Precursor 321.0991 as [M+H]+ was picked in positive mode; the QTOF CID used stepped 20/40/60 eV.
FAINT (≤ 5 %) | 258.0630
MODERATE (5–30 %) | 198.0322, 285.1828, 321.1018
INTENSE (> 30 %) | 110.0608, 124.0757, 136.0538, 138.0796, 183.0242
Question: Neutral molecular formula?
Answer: C16H17ClN2O3
Question: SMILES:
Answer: COc1ccc(CNCc2cc(Cl)c3c(c2)OCCO3)cn1
